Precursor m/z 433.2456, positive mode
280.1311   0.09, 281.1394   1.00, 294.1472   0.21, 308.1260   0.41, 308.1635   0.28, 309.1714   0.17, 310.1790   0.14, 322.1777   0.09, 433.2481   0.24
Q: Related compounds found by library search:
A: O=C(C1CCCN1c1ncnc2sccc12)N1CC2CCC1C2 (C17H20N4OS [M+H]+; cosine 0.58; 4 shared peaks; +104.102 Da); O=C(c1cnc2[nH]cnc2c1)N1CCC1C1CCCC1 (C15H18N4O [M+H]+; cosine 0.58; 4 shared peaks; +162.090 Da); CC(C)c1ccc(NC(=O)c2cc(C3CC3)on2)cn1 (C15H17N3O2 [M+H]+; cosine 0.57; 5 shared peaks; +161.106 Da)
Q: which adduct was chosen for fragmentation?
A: [M+H]+
Q: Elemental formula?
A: C23H28N8O
Q: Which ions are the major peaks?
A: 310.1790 C16H20N7+, 308.1260 C15H14N7O+, 294.1472 C15H16N7+
Q: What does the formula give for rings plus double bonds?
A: 14
Q: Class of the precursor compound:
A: Organoheterocyclic compounds / Pyrrolopyridines
Q: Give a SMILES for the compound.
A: CCn1c(C(=O)N(C2CC2)C2CC2)cc2c3c(ncn3C)c(Nc3cc(C)n(C)n3)nc21
Q: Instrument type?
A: Orbitrap ID-X
Q: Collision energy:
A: NCE 60
